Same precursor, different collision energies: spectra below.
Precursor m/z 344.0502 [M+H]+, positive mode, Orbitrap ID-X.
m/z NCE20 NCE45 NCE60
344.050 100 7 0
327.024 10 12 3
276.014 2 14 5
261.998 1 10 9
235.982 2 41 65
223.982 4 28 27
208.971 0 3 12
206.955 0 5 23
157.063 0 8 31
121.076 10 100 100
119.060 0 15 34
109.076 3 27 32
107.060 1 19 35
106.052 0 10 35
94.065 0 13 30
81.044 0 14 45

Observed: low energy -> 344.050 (C15H15BrN5+) base peak; high energy -> 121.076 (C7H9N2+) base peak.
{"fragments": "327.024 C15H12BrN4+, 276.014 C12H11BrN3+, 261.998 C11H9BrN3+, 235.982 C9H7BrN3+, 223.982 C8H7BrN3+, 208.971 C8H6BrN2+, 206.955 C8H4BrN2+, 157.063 C9H7N3+", "formula": "C15H14BrN5", "smiles": "Brc1ccc2ncnc(N3CC(Cn4ccnc4)C3)c2c1"}
